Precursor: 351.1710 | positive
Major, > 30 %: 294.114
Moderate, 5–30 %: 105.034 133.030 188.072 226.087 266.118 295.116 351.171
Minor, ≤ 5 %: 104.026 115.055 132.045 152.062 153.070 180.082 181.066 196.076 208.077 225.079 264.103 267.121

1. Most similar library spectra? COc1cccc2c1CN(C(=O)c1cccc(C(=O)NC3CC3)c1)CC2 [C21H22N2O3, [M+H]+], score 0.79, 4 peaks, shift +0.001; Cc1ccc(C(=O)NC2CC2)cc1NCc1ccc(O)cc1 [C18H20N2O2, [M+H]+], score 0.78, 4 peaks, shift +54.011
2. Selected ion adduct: [M+H]+
3. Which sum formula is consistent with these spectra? C21H22N2O3
4. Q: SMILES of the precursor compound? N1(C(=O)c2cccc(C(=O)NC3CC3)c2)CC(C)Oc2ccc(C)cc21
5. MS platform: Bruker timsTOF Pro 2
6. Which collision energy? stepped 20/40/60 eV
7. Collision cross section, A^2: 183.7
